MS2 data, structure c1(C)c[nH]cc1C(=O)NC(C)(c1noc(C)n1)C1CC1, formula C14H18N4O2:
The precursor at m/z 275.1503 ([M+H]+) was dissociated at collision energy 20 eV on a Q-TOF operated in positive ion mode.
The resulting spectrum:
#1 {82.0651, 0.09} C5H8N+
#2 {108.0452, 1.00} C6H6NO+
#3 {109.0763, 0.06} C6H9N2+
#4 {125.0719, 0.22} C6H9N2O+
#5 {151.0869, 0.34} C8H11N2O+
#6 {191.1188, 0.04} C11H15N2O+
#7 {275.1487, 0.05} C14H19N4O2+
